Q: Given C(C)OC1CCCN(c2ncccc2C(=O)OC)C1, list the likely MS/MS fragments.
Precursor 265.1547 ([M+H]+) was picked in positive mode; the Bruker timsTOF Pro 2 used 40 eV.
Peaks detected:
78.0341	8
104.0494	3
106.0290	22
121.0400	3
131.0609	8
133.0400	25
145.0398	3
147.0554	5
159.0558	100
161.0682	3
165.0664	3
169.0765	15
185.0713	2
187.0870	39
191.0821	10
219.1133	13
